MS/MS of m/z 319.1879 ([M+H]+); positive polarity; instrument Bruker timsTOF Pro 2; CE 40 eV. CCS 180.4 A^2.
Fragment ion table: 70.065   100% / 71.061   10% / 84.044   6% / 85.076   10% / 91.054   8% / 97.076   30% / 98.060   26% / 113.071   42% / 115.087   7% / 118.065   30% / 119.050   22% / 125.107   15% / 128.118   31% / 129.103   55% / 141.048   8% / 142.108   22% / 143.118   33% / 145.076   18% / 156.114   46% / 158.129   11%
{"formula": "C15H22N6O2", "name": "N-[2-hydroxy-3-(methylamino)propyl]-N-methyl-2-[5-(4-methylphenyl)-2H-1,2,3,4-tetrazol-2-yl]acetamide", "smiles": "CNCC(O)CN(C)C(=O)Cn1nnc(-c2ccc(C)cc2)n1"}
